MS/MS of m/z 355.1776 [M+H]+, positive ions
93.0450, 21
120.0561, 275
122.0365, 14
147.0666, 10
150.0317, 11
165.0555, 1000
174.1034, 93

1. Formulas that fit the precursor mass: C19H22N4O3 (+3.2 ppm), C10H27N8O2PS (-3.4 ppm), C14H28FN2O5P (-4.7 ppm), C15H26F3N2O2P (+5.4 ppm); 51 CHNOPSFCl formulas within 10 ppm
2. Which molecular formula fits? C19H22N4O3
3. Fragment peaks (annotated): 174.1034 C10H12N3+; 165.0555 C9H9O3+; 120.0561 C6H6N3+
4. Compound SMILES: COc1ccc(C(=O)NC(c2nnc3ccccn23)C(C)C)c(OC)c1
5. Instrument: Bruker timsTOF Pro 2
6. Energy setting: 40 eV
7. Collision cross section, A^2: 188.2
